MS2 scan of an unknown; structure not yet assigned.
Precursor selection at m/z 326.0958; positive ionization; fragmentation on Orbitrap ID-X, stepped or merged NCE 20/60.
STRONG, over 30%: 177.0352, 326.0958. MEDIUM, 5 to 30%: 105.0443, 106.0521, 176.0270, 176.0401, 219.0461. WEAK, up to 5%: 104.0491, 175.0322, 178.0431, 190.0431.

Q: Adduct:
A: [M+H]+
Q: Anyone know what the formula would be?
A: C17H15N3O2S
Q: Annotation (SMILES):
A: Cc1ccccc1OCC(=O)Nc1nc(-c2ccncc2)cs1
